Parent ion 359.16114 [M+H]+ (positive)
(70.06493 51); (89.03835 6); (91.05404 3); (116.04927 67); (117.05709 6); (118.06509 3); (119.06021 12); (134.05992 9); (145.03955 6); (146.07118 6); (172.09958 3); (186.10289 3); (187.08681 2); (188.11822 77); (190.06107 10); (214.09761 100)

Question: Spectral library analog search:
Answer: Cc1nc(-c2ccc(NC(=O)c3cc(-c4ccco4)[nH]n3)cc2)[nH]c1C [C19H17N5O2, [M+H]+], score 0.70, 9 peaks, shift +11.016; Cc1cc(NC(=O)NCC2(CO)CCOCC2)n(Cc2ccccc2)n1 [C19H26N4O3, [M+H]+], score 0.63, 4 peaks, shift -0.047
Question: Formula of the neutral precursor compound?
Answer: C20H18N6O
Question: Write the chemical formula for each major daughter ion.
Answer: 214.09761 C12H12N3O+; 188.11822 C11H14N3+; 146.07118 C8H8N3+
Question: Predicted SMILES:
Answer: c1(-n2cnc(C)c2C)ccc(NC(=O)c2cc(-c3ccccn3)n[nH]2)cc1
Question: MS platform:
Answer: Orbitrap ID-X
Question: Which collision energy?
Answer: NCE 60
